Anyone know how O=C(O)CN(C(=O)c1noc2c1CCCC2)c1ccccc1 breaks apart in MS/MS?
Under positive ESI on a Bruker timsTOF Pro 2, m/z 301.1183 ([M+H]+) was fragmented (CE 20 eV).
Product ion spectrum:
# 30-100%
106.066, 124.076, 150.055, 178.050, 255.113, 301.119
# 5-30%
122.061, 132.045, 134.060, 136.076, 162.056, 168.066, 226.087, 227.118, 238.087, 283.108
